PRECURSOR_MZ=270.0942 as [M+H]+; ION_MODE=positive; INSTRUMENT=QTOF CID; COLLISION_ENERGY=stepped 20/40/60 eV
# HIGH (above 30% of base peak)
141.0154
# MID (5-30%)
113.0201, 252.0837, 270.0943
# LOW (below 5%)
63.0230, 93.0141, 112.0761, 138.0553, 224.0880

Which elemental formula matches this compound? C13H13F2NO3
Identify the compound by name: 1-(2,6-difluorobenzoyl)-2-methylpyrrolidine-3-carboxylic acid
Candidate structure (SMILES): CC1C(C(=O)O)CCN1C(=O)c1c(F)cccc1F
